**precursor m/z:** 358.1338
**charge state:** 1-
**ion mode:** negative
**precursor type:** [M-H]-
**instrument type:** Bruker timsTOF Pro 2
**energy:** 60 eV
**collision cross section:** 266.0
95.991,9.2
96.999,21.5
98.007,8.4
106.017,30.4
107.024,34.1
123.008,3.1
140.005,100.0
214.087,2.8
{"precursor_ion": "C17H20N5O2S-", "fragments": "98.007 C4H4NS-; 96.999 C4H3NS-; 95.991 C4H2NS-", "formula": "C17H21N5O2S", "smiles": "CCc1ncc2c(n1)CN(C(C)C(=O)Nc1sccc1C(N)=O)CC2"}
